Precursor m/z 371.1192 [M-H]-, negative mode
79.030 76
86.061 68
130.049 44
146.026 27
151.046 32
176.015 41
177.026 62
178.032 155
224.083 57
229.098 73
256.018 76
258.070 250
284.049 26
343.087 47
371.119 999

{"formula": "C18H20N4O3S", "neutral_losses": "C2H4 (ethylene) to 343.087", "smiles": "O=C(Nc1sc2c(c1C(=O)N1CCOCC1)CCCC2)c1cnccn1", "instrument": "Bruker timsTOF Pro 2", "collision_energy": "40 eV", "ccs": "188.2"}
